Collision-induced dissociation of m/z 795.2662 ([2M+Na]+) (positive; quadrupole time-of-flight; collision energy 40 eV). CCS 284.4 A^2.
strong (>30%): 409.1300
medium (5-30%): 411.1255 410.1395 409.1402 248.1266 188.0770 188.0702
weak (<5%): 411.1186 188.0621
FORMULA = C21H23ClN2O3
FRAGMENTS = 188.0702 C11H10NO2+
RDBE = 11
GROUPS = amide, lactam, alcohol, benzene ring, aryl chloride
SMILES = O=C1CCCc2cc(C(=O)N(CCCO)Cc3cccc(Cl)c3)ccc2N1
